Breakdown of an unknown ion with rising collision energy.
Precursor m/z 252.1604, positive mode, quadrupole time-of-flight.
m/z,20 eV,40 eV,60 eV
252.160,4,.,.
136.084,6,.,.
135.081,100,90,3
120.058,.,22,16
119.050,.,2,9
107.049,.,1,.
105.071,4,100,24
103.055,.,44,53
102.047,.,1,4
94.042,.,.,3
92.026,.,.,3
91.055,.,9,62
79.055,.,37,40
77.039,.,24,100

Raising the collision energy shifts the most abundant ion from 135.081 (C9H11O+) to 77.039 (C6H5+).
adduct: [M+H]+
fragments: 135.081 C9H11O+; 120.058 C8H8O+; 105.071 C8H9+; 103.055 C8H7+; 91.055 C7H7+; 79.055 C6H7+; 77.039 C6H5+
formula: C14H21NO3
name: 2-{[2-(4-methoxyphenyl)ethyl](propyl)amino}acetic acid
smiles: CCCN(CCc1ccc(OC)cc1)CC(=O)O
